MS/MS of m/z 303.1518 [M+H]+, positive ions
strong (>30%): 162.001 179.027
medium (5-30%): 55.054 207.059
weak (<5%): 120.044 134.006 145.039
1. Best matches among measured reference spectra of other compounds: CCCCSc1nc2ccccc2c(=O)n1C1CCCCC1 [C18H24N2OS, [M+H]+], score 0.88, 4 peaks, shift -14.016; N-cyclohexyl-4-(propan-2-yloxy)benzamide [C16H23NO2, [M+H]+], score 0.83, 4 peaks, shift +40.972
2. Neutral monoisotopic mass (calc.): 302.1453
3. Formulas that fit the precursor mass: C17H22N2OS (-2.5 ppm), C18H23O2P (+3.2 ppm), C13H25ClF2O3 (-5.0 ppm); 18 CHNOPSFCl formulas within 5 ppm
4. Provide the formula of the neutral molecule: C17H22N2OS
5. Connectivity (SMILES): CC1CCC(n2c(SCC)nc3ccccc3c2=O)CC1
6. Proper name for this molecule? 2-(ethylsulfanyl)-3-(4-methylcyclohexyl)-3,4-dihydroquinazolin-4-one
7. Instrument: Orbitrap ID-X
8. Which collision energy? 60% (normalized)
